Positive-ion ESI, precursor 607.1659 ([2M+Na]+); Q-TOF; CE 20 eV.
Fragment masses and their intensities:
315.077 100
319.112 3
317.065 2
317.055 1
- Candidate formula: C14H16N2O3S
